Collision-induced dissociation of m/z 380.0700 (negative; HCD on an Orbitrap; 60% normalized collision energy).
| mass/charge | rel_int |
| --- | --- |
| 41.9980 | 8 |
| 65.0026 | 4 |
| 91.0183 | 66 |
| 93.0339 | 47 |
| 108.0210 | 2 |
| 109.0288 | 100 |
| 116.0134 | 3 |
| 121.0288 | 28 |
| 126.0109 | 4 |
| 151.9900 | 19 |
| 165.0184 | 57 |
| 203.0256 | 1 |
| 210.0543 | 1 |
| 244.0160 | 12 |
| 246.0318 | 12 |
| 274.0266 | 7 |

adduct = [M-H]-
precursor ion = C21H15ClNO4-
diagnostic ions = 41.9980 = cyanate
formula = C21H16ClNO4
rdbe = 14
groups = amide, alcohol, benzene ring, aryl chloride
smiles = O=C(Nc1ccc(Cl)cc1C(O)c1ccccc1)c1ccc2c(c1)OCO2
